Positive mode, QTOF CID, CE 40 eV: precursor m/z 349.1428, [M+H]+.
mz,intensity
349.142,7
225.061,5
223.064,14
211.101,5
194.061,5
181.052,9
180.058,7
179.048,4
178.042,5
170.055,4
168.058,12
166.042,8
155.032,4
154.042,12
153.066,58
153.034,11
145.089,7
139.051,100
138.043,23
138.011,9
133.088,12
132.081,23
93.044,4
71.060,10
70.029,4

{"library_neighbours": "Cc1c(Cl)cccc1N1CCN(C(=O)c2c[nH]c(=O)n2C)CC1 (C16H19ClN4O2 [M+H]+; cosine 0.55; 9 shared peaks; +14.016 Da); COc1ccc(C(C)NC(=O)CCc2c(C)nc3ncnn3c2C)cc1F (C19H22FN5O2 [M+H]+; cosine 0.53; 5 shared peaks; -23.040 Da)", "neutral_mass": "348.1353", "formula": "C17H21ClN4O2", "fragments": "153.066 C7H9N2O2+, 139.051 C6H7N2O2+, 132.081 C9H10N+", "groups": "amide, methoxy, aniline nitrogen, benzene ring, piperazine, pyrazole, aryl chloride", "smiles": "COc1c(C(=O)N2CCN(c3ccc(Cl)cc3)CC2)c(C)nn1C"}
